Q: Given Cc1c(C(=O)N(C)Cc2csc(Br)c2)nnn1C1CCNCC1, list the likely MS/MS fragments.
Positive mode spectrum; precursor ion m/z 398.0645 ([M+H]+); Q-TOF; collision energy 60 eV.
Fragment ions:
80.050 (95), 82.066 (259), 84.045 (72), 84.082 (145), 93.058 (114), 96.003 (81), 107.074 (58), 108.082 (181), 136.076 (216), 166.035 (50), 174.923 (999), 175.011 (75), 190.026 (58), 190.033 (330), 192.047 (127), 207.061 (112)
CCS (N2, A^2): 184.1
